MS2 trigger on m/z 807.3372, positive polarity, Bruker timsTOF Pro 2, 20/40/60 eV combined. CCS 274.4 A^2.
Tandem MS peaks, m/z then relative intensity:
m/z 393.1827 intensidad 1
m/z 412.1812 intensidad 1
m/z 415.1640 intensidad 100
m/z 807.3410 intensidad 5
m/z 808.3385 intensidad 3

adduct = [2M+Na]+
neutral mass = 392.1736
formula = C23H24N2O4
fragments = 415.1640 C23H24N2NaO4+
